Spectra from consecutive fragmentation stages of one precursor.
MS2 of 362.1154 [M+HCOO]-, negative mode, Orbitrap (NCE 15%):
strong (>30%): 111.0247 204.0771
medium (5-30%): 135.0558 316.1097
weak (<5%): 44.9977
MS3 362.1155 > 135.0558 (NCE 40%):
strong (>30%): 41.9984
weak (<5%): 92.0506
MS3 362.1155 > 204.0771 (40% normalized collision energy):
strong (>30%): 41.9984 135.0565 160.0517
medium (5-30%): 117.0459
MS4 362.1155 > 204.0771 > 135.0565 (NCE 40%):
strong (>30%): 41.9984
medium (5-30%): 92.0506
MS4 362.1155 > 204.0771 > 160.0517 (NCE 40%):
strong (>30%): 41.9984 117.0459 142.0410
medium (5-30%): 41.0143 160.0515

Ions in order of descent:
C17H17FN3O5- -(C10H10FNO4)-> C7H7N2O-
C17H17FN3O5- -(C7H7FO3)-> C10H10N3O2- -(C3H3NO)-> C7H7N2O-
C17H17FN3O5- -(C7H7FO3)-> C10H10N3O2- -(C2H4O)-> C8H6N3O-
FORMULA: C16H16FN3O3
SMILES: c1(OCCNC(=O)Nc2cccc(C(N)=O)c2)ccc(F)cc1
